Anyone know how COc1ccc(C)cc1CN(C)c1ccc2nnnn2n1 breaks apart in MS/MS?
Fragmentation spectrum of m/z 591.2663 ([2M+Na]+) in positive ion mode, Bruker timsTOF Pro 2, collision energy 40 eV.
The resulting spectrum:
101.0114:561 116.0349:999 117.0424:26 202.1237:621 307.1278:924[C14H16N6NaO+]
Collision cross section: 244.8
